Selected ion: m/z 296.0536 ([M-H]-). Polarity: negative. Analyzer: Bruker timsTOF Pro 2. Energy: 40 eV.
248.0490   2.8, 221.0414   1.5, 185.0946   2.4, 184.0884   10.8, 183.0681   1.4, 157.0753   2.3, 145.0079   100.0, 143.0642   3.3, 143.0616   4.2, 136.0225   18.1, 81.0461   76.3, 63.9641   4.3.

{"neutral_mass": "297.0606", "formula": "C12H15N3O2S2", "fragments": "145.0079 C4H5N2O2S-; 136.0225 C7H6NS-; 81.0461 C4H5N2-; 63.9641 O2S-", "groups": "aniline nitrogen, sulfonamide, thioether, benzene ring, pyrazole", "smiles": "CSCc1ccccc1NS(=O)(=O)c1cnn(C)c1", "name": "1-methyl-N-{2-[(methylsulfanyl)methyl]phenyl}-1H-pyrazole-4-sulfonamide"}
